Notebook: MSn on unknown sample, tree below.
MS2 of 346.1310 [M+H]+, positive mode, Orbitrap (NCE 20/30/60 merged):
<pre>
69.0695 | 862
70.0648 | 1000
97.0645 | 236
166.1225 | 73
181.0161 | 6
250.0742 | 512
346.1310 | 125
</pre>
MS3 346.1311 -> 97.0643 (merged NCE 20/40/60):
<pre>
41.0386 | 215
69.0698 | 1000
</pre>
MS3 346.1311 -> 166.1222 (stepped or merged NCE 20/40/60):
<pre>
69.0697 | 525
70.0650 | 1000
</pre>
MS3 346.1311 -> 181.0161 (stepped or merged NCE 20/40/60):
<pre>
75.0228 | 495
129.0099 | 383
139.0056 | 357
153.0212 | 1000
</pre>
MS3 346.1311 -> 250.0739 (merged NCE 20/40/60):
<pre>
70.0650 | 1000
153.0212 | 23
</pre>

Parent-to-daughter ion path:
C18H21ClN3O2+ -(C12H12ClN3O)-> C6H9O+
C18H21ClN3O2+ -(C8H5ClN2O)-> C10H16NO+
C18H21ClN3O2+ -(C10H15NO)-> C8H6ClN2O+
C18H21ClN3O2+ -(C6H8O)-> C12H13ClN3O+
Question: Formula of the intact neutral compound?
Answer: C18H20ClN3O2
Question: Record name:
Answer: 3-(3-CHLOROPHENYL)-5-(1-CYCLOPENTANECARBONYLPYRROLIDIN-2-YL)-1,2,4-OXADIAZOLE
Question: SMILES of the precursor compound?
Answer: O=C(C1CCCC1)N1CCCC1c1nc(-c2cccc(Cl)c2)no1
